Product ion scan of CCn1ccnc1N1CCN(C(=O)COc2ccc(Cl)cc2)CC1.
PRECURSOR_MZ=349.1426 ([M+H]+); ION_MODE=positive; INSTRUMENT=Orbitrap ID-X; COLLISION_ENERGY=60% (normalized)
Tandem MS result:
(68.0365 9%) C3H4N2+
(69.0443 4%) C3H5N2+
(83.0473 5%) C3H5N3+
(96.0551 7%) C4H6N3+
(96.0677 5%) C5H8N2+
(110.0708 2%) C5H8N3+
(112.0864 5%) C5H10N3+
(122.0708 8%) C6H8N3+
(124.0865 100%) C6H10N3+
(136.0866 3%) C7H10N3+
(138.1022 9%) C7H12N3+
(181.1447 10%) C9H17N4+
